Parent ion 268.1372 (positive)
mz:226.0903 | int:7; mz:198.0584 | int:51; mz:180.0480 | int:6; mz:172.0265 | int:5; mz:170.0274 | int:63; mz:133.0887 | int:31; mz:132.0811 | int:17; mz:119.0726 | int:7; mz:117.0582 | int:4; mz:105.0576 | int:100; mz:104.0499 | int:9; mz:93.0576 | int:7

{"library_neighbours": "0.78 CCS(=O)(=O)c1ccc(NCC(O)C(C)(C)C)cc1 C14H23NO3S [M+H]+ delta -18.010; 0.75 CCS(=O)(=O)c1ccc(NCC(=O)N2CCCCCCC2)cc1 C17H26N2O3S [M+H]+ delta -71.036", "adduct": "[M+H-H2O]+", "candidate_formulas": "C7H23N7OS2 (-0.2 ppm), C12H17F2N5O (+1.3 ppm), C14H23NO3S (+2.2 ppm), C11H22ClF2N3O (-5.1 ppm); 17 CHNOPSFCl formulas within 10 ppm", "formula": "C14H23NO3S", "precursor_ion": "C14H22NO2S+", "fragments": "198.0584 C9H12NO2S+; 170.0274 C7H8NO2S+; 105.0576 C7H7N+", "smiles": "CCS(=O)(=O)c1ccc(NCC(C)(O)C(C)C)cc1", "instrument": "Bruker timsTOF Pro 2", "collision_energy": "40 eV", "ccs": "170.4"}
